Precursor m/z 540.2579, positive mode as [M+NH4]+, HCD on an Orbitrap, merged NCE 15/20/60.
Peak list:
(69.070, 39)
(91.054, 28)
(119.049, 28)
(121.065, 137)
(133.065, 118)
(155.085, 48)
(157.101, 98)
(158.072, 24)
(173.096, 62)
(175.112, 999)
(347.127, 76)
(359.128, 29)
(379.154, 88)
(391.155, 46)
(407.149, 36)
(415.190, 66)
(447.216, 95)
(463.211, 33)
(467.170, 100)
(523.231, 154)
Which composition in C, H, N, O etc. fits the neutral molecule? C30H34O8
Structure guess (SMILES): COC(=O)C1(Cc2ccc(O)c(CC=C(C)C)c2)OC(=O)C(OC)=C1c1cc(O)c(O)c(CC=C(C)C)c1
